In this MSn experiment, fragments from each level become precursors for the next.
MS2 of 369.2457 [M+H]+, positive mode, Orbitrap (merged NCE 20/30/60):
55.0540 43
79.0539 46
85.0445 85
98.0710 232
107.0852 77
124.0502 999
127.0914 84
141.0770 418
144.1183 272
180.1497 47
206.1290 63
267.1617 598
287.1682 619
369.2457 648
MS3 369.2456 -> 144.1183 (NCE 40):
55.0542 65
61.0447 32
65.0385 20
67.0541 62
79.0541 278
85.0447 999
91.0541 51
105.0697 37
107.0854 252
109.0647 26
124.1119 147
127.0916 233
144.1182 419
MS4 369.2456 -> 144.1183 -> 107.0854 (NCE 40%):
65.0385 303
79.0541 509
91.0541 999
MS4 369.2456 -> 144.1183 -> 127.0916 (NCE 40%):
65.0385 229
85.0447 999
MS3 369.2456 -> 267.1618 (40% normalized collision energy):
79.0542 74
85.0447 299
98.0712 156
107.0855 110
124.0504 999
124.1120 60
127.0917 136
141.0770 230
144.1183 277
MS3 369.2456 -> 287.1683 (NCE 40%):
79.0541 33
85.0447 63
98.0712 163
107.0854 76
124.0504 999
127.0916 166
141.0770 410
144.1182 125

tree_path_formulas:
C19H31F2N4O+ -(C11H16FN3O)-> C8H15FN+ -(FH4N)-> C8H11+
C19H31F2N4O+ -(C11H16FN3O)-> C8H15FN+ -(H3N)-> C8H12F+
C19H31F2N4O+ -(C6H11F)-> C13H20FN4O+
C19H31F2N4O+ -(C6H10)-> C13H21F2N4O+
Formula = C19H30F2N4O
Smiles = Cc1cn(C2CCCCC2)nc1NC(=O)NC(C)C1CCC(F)(F)CC1
